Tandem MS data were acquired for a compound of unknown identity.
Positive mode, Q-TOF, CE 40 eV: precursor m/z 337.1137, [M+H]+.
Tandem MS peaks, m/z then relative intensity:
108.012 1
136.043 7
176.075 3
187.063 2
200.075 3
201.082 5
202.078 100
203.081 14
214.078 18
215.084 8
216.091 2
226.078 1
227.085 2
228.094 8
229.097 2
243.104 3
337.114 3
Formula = C15H17FN4O2S
Smiles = CCS(=O)(=O)NCCNc1c(C#N)cnc2c(C)cc(F)cc12
